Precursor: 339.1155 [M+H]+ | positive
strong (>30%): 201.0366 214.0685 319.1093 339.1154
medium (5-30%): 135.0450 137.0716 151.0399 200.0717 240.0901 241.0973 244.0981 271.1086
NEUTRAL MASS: 338.1078
CANDIDATE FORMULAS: C16H16F2N2O4 (+1.2 ppm), C17H17F3N2S (+5.2 ppm), C15H14N8S (+5.9 ppm), C12H12F2N8O2 (+9.2 ppm), C11H14F4N6O2 (-9.5 ppm); 82 CHNOPSFCl formulas within 10 ppm
FORMULA: C16H16F2N2O4
PRECURSOR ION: C16H17F2N2O4+
FRAGMENTS: 319.1093 C16H16FN2O4+, 241.0973 C14H13N2O2+, 214.0685 C10H10F2NO2+, 201.0366 C9H7F2O3+
NEUTRAL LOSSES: FH (hydrogen fluoride) to 319.1093
SMILES: N(C)(C(=O)c1ccc(OC)c(OC(F)F)c1)c1ccc(OC)nc1
NAME: 3-(difluoromethoxy)-4-methoxy-N-(6-methoxypyridin-3-yl)-N-methylbenzamide
INSTRUMENT: Bruker timsTOF Pro 2
COLLISION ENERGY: stepped 20/40/60 eV
CCS: 176.9
